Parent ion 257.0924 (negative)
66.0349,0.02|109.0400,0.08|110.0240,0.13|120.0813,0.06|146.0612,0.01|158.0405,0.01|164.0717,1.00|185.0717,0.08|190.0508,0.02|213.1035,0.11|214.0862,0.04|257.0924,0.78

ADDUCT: [M-H]-
CANDIDATE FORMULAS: C14H14N2O3 (-3.0 ppm), C7H11FN8O2 (+3.0 ppm), C14H17ClF2 (+3.8 ppm), C9H17F3N2OS (-6.6 ppm), C12H19O4P (-9.4 ppm); 23 CHNOPSFCl formulas within 10 ppm
FORMULA: C14H14N2O3
FRAGMENTS: 213.1035 C13H13N2O-; 185.0717 C11H9N2O-; 164.0717 C9H10NO2-; 120.0813 C8H10N-; 109.0400 C5H5N2O-
SMILES: O=C(O)CCc1ccc(NC(=O)c2ccc[nH]2)cc1
INSTRUMENT: Bruker timsTOF Pro 2
COLLISION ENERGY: stepped 20/40/60 eV
CCS: 186.4
